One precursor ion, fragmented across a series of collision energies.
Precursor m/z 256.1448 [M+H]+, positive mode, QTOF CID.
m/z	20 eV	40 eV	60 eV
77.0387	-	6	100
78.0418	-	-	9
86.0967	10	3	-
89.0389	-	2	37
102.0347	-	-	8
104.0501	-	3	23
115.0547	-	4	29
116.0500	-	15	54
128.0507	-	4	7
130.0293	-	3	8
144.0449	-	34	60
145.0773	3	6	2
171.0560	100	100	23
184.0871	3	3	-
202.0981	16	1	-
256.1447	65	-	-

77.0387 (C6H5+) becomes the base peak at high energy, while 171.0560 (C10H7N2O+) holds that role at low energy.
So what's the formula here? C15H17N3O. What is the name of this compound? N-(cyclopropylmethyl)-N-methyl-3-phenyl-1H-pyrazole-4-carboxamide. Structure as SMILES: C1CC1CN(C)C(=O)c1c[nH]nc1-c1ccccc1.
